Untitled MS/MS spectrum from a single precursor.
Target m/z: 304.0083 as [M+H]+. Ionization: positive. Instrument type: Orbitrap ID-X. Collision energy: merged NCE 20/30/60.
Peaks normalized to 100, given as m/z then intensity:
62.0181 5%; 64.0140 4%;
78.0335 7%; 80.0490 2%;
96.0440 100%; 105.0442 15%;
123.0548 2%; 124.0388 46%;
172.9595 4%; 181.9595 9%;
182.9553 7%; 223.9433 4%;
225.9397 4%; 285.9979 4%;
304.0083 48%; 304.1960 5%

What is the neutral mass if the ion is [M+H]+? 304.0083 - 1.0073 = 303.0010 Da.
The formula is C13H10BrN3O (+1.0 ppm, RDBE 10).
Fragment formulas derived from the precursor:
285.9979 C13H9BrN3+, loss of water (H2O)
181.9595 C7H5BrN+, loss of C6H6N2O
105.0442 C6H5N2+, loss of C7H6BrNO
78.0335 C5H4N+, loss of C8H7BrN2O
Product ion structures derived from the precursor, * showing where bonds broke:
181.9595 *N=Cc1cccc(Br)c1
78.0335 *c1ccccn1
The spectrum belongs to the C13H10BrN3O compound O=C(NN=Cc1cccc(Br)c1)c1ccccn1.
